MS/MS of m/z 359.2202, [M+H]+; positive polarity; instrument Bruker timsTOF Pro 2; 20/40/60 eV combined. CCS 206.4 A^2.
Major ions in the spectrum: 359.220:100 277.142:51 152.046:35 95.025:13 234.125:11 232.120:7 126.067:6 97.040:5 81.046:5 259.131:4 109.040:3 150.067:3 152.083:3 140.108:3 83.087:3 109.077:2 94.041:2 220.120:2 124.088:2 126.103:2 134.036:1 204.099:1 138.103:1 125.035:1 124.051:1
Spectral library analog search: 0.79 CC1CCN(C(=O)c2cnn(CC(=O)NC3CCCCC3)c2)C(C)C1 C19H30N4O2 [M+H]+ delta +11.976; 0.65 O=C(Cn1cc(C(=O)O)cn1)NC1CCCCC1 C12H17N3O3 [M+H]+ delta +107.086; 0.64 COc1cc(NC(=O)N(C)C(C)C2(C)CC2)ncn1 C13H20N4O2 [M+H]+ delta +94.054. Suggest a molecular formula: C18H26N6O2. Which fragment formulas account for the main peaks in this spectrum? 277.142 C12H17N6O2+, 234.125 C12H16N3O2+, 232.120 C11H14N5O+, 152.046 C6H6N3O2+, 95.025 C4H3N2O+. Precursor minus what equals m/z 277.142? C6H10. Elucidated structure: CCc1nn(C)cc1NC(=O)c1cnn(CC(=O)NC2CCCCC2)c1.
